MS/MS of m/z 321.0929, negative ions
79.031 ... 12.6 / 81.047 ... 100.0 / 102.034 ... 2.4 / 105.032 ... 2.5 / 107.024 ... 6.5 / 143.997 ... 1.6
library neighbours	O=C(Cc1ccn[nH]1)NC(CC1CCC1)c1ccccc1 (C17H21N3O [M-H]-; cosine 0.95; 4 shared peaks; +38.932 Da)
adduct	[M-H]-
candidate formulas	C8H15F5N6S (+0.8 ppm), C15H16ClFN4O (+1.6 ppm), C14H20ClFO5 (+5.7 ppm), C12H19F5O2S (-7.5 ppm); 68 CHNOPSFCl formulas within 10 ppm
formula	C15H16ClFN4O
fragments	107.024 C5H3N2O-
smiles	O=C(Cc1ncc[nH]1)NC1CCN(c2ccc(F)c(Cl)c2)C1
instrument	Bruker timsTOF Pro 2
collision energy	60 eV
ccs	179.2
